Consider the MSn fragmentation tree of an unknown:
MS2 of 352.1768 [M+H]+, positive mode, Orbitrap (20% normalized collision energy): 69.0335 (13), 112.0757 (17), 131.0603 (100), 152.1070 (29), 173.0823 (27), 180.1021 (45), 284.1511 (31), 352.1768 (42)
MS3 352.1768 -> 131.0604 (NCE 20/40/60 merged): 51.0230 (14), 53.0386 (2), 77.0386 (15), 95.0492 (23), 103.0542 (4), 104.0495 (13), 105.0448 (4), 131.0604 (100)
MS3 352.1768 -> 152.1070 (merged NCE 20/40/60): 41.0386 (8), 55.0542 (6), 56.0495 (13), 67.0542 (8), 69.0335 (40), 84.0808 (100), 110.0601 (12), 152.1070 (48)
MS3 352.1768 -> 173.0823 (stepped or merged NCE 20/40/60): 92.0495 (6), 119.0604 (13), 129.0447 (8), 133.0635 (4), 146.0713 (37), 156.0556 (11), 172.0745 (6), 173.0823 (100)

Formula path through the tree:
C19H22N5O2+ -(C11H15N3O2)-> C8H7N2+
C19H22N5O2+ -(C10H8N4O)-> C9H14NO+
C19H22N5O2+ -(C10H13NO2)-> C9H9N4+
Suggest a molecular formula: C19H21N5O2. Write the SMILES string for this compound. O=C(C1CC1)N1CCCC(c2nc(Cc3ccc4[nH]ncc4c3)no2)C1.
